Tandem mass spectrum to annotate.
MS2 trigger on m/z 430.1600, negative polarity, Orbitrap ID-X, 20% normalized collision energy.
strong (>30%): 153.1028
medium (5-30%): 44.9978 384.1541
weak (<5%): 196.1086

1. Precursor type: [M+HCOO]-
2. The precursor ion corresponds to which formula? C19H23F3N3O5-
3. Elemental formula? C18H22F3N3O3
4. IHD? 8
5. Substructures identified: amide, urea, benzene ring, pyrrolidine, trifluoromethyl
6. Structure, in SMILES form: O=C(NC1CC1)C1CCCN1C(=O)NCCc1ccc(OC(F)(F)F)cc1
